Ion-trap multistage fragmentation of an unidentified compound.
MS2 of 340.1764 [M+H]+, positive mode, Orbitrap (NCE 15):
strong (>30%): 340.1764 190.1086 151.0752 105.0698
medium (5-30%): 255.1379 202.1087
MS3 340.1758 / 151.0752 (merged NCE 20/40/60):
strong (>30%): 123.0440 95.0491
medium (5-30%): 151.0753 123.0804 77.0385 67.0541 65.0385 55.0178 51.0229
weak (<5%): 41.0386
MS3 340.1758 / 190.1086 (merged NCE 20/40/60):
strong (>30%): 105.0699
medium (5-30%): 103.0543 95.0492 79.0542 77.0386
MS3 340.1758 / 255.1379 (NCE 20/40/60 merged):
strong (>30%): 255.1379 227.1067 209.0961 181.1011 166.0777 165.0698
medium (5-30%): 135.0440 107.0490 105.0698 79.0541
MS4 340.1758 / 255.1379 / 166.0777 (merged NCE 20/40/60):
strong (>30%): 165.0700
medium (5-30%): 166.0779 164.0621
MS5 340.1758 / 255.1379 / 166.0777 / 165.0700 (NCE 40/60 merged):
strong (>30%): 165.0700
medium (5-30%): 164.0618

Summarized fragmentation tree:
C18H22N5O2+, minus C9H11N5 gives C9H11O2+
C18H22N5O2+, minus C9H10O2 gives C9H12N5+
C18H22N5O2+, minus CH3N5 gives C17H19O2+, minus C4H9O2 gives C13H10+, minus H gives C13H9+
FORMULA: C18H21N5O2
SMILES: CCOc1cccc(CNc2nn[nH]n2)c1OCc1ccc(C)cc1
NAME: N-{3-ethoxy-2-[(4-methylbenzyl)oxy]benzyl}-2H-tetrazol-5-amine
